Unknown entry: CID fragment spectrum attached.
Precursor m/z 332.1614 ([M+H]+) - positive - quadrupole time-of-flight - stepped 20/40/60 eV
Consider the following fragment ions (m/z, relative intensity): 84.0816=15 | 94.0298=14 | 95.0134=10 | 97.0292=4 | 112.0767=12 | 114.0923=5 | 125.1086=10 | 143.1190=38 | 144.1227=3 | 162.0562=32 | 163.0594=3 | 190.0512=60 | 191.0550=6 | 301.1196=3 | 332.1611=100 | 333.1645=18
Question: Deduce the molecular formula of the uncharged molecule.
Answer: C17H21N3O4
Question: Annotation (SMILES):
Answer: CNC(=O)C1CCCN(C(=O)Cc2nc(-c3ccco3)oc2C)C1
